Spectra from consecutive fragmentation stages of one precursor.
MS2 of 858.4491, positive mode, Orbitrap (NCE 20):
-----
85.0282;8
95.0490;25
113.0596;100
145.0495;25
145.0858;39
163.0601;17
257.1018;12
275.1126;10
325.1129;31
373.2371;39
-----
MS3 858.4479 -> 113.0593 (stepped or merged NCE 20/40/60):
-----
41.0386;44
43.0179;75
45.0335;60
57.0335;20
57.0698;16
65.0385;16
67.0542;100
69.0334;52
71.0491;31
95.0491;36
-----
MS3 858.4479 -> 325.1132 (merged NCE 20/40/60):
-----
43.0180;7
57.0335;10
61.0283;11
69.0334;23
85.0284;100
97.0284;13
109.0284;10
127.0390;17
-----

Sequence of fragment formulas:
C42H68NO17+ -(C36H59NO15)-> C6H9O2+
C42H68NO17+ -(C30H47NO7)-> C12H21O10+
ADDUCT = [M+NH4]+
FORMULA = C42H64O17
CLASS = Organic oxygen compounds > Organooxygen compounds > Carbohydrates and carbohydrate conjugates
NP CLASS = Terpenoids > Steroids
SMILES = COC1CC(OC2CCC3(C)C(CCC45CCC(C6=CC(=O)OC6)C(C)(CCC43)C5=O)C2)OC(C)C1OC1OC(COC2OC(CO)C(O)C(O)C2O)C(O)C(O)C1O
MAIN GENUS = Nerium
